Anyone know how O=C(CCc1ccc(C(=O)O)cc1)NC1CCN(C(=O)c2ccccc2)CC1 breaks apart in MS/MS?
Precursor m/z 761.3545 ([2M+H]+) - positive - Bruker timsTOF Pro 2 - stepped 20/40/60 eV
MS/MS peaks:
strong (>30%): 363.1710 [C22H23N2O3+] 381.1803 [C22H25N2O4+]
medium (5-30%): 105.0350 [C7H5O+] 186.0913 [C12H12NO+]
